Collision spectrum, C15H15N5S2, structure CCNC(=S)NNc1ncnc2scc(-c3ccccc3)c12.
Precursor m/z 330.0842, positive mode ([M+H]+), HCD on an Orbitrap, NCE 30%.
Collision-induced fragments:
mz 226.0433 intens 999 "C12H8N3S+"
mz 285.0264 intens 481 "C13H9N4S2+"
mz 243.0698 intens 376 "C12H11N4S+"
mz 227.0511 intens 204 "C12H9N3S+"
mz 228.0590 intens 77 "C12H10N3S+"
mz 313.0577 intens 57 "C15H13N4S2+"
mz 330.0840 intens 53 "C15H16N5S2+"
